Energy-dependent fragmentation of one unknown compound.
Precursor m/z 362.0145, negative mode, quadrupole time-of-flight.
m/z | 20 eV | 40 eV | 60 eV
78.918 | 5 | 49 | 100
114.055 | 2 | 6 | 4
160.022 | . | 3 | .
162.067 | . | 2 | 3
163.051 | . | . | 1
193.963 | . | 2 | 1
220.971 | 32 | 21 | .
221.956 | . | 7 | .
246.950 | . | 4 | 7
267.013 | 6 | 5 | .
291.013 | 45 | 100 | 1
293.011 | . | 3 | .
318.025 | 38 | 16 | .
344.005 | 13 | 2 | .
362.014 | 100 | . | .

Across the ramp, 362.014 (C15H13BrN3O3-) is the base peak at the low end and 78.918 (Br-) at the high end.
Adduct	[M-H]-
Fragments	344.005 C15H11BrN3O2-, 318.025 C14H13BrN3O-, 291.013 C13H12BrN2O-, 220.971 C9H6BrN2-, 78.918 Br-
Formula	C15H14BrN3O3
Name	(2R)-1-[1-(3-bromophenyl)-1H-pyrazole-4-carbonyl]pyrrolidine-2-carboxylic acid
Smiles	c1nn(-c2cccc(Br)c2)cc1C(=O)N1CCCC1C(=O)O
